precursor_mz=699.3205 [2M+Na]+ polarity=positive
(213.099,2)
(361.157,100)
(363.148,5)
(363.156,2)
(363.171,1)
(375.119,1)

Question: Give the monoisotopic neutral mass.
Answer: 338.1664
Question: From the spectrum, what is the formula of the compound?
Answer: C17H26N2O3S
Question: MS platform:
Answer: Bruker timsTOF Pro 2
Question: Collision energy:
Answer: 40 eV
Question: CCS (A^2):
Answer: 263.5
